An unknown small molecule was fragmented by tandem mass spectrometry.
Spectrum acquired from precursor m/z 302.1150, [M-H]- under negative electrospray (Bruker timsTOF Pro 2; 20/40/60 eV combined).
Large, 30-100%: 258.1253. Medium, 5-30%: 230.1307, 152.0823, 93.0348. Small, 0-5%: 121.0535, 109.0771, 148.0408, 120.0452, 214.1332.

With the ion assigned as [M-H]-, the free molecule has mass 302.1150 + 1.0073 = 303.1223.
Got 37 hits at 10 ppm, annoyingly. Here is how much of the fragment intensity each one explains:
C15H17N3O4 +1.2 ppm, 98%
C12H18FN3O5 -2.5 ppm, 98%
C10H18ClN7O2 +4.0 ppm, 92%
C9H18N7O3P +4.6 ppm, 98%
Result: C15H17N3O4 (+1.2 ppm, RDBE 9). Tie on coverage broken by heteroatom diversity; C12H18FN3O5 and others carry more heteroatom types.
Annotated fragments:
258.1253 C14H16N3O2-, loss of carbon dioxide (CO2)
230.1307 C13H16N3O-, loss of C2O3
152.0823 C7H10N3O-, loss of C8H6O3
148.0408 C8H6NO2-, loss of C7H10N2O2
121.0535 C7H7NO-, loss of C8H9N2O3
109.0771 C6H9N2-, loss of C9H7NO4
93.0348 C6H5O-, loss of C9H11N3O3
Matched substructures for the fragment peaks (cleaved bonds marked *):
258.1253 *C1c2ccoc2CCN1C(=O)c1cn(C)nc1CC
152.0823 *N(*)C(=O)c1cn(C)nc1CC
121.0535 *C1c2ccoc2CCN1*
109.0771 *c1cn(C)nc1CC
Confirmed: CCc1nn(C)cc1C(=O)N1CCc2occc2C1C(=O)O (C15H17N3O4).
